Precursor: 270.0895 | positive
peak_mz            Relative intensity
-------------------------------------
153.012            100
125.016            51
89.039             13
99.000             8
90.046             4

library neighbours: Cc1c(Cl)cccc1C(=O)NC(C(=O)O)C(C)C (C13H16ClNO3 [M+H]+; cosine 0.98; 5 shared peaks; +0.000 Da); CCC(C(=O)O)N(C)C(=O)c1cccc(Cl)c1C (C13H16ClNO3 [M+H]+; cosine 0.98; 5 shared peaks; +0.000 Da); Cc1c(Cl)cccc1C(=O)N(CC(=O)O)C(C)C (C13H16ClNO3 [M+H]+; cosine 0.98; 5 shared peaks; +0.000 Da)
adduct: [M+H]+
candidate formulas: C13H16ClNO3 (+1.3 ppm), C14H11F4N (-2.0 ppm), C11H18ClF2NS (+2.1 ppm), C12H13F2N3S (+8.9 ppm), C6H10F3N7O2 (-9.6 ppm); 24 CHNOPSFCl formulas within 10 ppm
formula: C13H16ClNO3
smiles: CCCN(CC(=O)O)C(=O)c1ccc(Cl)c(C)c1
instrument: Bruker timsTOF Pro 2
collision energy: stepped 20/40/60 eV
ccs: 160.7
